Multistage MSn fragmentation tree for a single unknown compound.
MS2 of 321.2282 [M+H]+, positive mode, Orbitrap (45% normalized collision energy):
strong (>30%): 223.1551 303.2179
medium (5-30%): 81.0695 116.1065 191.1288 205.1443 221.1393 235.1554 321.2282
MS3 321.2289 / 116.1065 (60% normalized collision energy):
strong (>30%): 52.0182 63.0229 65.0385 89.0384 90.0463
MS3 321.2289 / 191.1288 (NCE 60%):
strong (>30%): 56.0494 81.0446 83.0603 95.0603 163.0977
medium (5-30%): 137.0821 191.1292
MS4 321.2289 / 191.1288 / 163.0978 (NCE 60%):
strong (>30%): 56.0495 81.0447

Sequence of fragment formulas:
C17H29N4O2+, minus C11H15N3O gives C6H14NO+
C17H29N4O2+, minus C7H14O2 gives C10H15N4+, minus C2H4 gives C8H11N4+
Formula	C17H28N4O2
Smiles	OCC1CCCN(c2cc(N(C)CC3(O)CCCC3)ncn2)C1
